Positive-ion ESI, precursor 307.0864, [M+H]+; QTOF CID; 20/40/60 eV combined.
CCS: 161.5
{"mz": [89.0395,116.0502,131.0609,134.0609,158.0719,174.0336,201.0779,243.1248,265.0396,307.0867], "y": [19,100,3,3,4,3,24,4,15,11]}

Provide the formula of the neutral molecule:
C13H14N4O3S
Q: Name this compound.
2-{[(5-hydroxy-4-propyl-4H-1,2,4-triazol-3-yl)sulfonyl]methyl}benzonitrile
Can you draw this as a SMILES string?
CCCn1c(O)nnc1S(=O)(=O)Cc1ccccc1C#N
